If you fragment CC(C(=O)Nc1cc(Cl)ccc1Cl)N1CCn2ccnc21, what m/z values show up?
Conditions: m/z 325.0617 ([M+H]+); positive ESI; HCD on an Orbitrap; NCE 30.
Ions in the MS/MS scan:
#mass	Abundance %	Annotation
109.063	8	C5H7N3+
110.071	96	C5H8N3+
119.049	24
136.087	30	C7H10N3+
325.062	100	C14H15Cl2N4O+
